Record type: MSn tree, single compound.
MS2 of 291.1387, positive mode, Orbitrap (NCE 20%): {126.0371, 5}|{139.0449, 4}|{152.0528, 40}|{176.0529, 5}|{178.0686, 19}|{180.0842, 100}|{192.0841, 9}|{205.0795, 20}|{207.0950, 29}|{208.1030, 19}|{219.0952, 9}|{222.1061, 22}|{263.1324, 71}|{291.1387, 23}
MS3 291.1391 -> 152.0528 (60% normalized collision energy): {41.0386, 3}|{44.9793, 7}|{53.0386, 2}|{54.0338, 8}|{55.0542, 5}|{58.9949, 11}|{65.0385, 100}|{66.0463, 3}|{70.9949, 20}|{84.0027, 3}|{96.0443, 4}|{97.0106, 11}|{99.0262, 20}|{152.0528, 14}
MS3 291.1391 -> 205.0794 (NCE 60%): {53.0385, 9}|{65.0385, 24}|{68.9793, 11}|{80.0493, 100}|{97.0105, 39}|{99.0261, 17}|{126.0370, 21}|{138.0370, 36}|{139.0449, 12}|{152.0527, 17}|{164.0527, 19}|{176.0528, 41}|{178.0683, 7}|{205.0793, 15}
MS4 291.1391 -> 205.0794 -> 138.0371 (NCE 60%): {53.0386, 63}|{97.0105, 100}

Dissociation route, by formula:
C13H19N6S+ -(C5H9N5)-> C8H10NS+
C13H19N6S+ -(C2H6N4)-> C11H13N2S+ -(C4H5N)-> C7H8NS+
{"adduct": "[M+H]+", "formula": "C13H18N6S", "smiles": "Cn1nnnc1N1CCCC(c2nc3c(s2)CCC3)C1"}
